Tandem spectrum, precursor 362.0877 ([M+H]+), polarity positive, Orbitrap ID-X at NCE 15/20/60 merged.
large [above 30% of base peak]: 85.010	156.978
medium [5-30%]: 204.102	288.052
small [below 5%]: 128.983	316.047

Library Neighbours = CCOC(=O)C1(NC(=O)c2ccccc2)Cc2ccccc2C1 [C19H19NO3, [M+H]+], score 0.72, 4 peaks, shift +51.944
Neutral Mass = 361.0806
Candidate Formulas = C18H19NO3S2 (-0.6 ppm), C20H18Cl2FN (+1.1 ppm), C10H21ClFN5O2S2 (-1.4 ppm); 55 CHNOPSFCl formulas within 5 ppm
Formula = C18H19NO3S2
Smiles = S(C)c1ccc(C(=O)N2Cc3ccccc3CC2C(=O)OCC)s1
